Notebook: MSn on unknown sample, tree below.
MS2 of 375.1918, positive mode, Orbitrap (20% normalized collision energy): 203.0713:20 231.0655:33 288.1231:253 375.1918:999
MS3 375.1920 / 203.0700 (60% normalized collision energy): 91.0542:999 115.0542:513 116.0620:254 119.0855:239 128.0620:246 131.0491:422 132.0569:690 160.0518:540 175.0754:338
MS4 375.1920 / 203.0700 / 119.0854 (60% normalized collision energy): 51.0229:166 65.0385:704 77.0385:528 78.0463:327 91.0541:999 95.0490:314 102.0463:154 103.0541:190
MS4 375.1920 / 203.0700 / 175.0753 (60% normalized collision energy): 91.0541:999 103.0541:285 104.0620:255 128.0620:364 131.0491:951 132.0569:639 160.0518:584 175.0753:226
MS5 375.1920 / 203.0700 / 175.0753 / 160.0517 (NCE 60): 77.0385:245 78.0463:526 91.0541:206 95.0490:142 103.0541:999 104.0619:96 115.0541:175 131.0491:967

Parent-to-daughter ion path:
C20H27N2O5+, minus C8H16N2O2 gives C12H11O3+, minus CO gives C11H11O2+, minus CH3 gives C10H8O2+
{"adduct": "[M+H]+", "formula": "C20H26N2O5", "smiles": "Cc1c(CC(=O)NCCCN2CCOCC2)c(=O)oc2c(C)c(O)ccc12"}
